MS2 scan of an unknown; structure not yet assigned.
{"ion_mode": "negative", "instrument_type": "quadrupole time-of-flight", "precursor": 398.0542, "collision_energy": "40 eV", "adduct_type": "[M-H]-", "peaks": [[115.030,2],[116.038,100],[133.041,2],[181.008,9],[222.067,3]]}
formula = C15H12F3N5O3S
smiles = O=S(=O)(Nc1ccccc1OCC(F)(F)F)c1cccc(-n2cnnn2)c1
